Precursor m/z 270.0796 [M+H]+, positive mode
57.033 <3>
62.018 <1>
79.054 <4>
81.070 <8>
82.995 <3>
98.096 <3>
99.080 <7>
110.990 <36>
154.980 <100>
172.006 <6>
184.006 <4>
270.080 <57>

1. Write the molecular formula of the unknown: C12H15NO4S
2. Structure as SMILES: O=C(O)c1ccc(C(=O)NCC2CCCOC2)s1
3. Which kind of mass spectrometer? Orbitrap ID-X
4. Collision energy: NCE 20/30/60 merged
